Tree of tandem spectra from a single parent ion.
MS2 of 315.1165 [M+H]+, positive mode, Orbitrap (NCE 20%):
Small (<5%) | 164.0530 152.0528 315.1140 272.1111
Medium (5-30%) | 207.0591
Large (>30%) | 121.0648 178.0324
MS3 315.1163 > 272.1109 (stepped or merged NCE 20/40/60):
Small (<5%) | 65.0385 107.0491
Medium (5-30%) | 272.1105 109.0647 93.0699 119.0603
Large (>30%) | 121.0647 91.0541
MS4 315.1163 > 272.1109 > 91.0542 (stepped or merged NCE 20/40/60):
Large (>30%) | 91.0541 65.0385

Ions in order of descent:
C17H19N2O2S+ -(CHNO)-> C16H18NOS+ -(C9H11NOS)-> C7H7+
1. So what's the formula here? C17H18N2O2S
2. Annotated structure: CCn1c(C(=O)NCc2ccccc2OC)cc2sccc21
3. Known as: 4-ETHYL-N-[(2-METHOXYPHENYL)METHYL]-4H-THIENO[3,2-B]PYRROLE-5-CARBOXAMIDE
